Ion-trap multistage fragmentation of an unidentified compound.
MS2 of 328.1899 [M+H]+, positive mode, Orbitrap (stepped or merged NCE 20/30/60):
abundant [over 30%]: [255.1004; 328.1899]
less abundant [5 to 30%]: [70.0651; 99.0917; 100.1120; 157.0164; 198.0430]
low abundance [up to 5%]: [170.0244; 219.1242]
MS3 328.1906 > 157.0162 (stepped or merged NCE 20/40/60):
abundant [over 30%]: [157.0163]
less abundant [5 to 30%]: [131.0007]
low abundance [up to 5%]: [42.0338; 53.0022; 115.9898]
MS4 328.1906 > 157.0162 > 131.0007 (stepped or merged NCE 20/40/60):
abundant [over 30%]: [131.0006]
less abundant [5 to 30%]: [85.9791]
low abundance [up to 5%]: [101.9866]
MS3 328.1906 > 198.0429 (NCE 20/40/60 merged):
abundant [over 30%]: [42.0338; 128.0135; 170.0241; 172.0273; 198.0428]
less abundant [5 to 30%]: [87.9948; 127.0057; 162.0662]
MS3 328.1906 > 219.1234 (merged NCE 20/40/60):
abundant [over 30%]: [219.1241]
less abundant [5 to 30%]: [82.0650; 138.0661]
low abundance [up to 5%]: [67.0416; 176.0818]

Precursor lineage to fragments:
C15H27ClN5O+ -(C9H21N3)-> C6H6ClN2O+ -(C2H2)-> C4H4ClN2O+
C15H27ClN5O+ -(C7H18N2)-> C8H9ClN3O+
C15H27ClN5O+ -(C4H12ClN)-> C11H15N4O+
{"formula": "C15H26ClN5O", "smiles": "CCN(CC)CCn1ncc(N2CCN(C)CC2)c(Cl)c1=O", "name": "4-chloro-2-[2-(diethylamino)ethyl]-5-(4-methyl-1-piperazinyl)-3(2H)-pyridazinone"}
